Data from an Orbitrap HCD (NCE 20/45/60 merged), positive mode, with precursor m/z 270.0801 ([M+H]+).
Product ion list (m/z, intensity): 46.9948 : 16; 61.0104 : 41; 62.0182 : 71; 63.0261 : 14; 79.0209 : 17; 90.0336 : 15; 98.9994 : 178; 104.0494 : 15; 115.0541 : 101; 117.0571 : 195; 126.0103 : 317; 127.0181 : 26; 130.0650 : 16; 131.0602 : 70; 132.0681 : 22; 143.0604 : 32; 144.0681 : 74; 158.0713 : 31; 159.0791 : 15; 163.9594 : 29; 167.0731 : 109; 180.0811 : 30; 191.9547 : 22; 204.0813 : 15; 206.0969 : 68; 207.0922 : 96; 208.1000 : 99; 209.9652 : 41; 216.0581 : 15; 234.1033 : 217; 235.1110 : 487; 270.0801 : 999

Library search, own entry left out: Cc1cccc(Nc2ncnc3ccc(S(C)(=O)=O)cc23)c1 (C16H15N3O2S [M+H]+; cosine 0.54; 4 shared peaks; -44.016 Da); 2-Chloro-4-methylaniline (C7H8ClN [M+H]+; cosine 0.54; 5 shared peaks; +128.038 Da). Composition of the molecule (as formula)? C15H12ClN3. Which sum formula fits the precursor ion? C15H13ClN3+. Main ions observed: 235.1110 C15H13N3+; 234.1033 C15H12N3+; 126.0103 C6H5ClN+. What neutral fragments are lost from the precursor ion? Cl (a chlorine radical) to 235.1110, ClH (hydrogen chloride) to 234.1033. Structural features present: aniline nitrogen; benzene ring; pyrazole; aryl chloride. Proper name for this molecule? GKI-1. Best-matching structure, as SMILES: Clc1ccc(Nc2cccc(-c3cn[nH]c3)c2)cc1.
